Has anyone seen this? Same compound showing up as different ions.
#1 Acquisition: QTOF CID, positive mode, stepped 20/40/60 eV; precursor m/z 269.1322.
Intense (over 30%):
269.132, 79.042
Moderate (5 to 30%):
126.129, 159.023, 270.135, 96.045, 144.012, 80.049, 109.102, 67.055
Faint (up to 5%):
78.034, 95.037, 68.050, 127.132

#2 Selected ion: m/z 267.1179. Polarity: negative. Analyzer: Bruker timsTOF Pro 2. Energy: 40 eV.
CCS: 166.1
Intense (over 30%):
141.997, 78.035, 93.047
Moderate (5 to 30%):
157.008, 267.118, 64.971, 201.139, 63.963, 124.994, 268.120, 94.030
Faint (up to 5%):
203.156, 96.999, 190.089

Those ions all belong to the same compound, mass 268.1249 from 269.1322 as [M+H]+, 268.1252 from 267.1179 as [M-H]-.
Q: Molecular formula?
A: C13H20N2O2S
Q: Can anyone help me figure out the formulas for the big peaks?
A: from the [M-H]- precursor, 157.008 C5H5N2O2S-, 141.997 C5H4NO2S-, 78.035 C5H4N-, 64.971 HO2S-, 63.963 O2S-
Q: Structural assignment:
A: S(=O)(=O)(NCCCC1CCCC1)c1cccnc1
Q: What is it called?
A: N-(3-cyclopentylpropyl)pyridine-3-sulfonamide
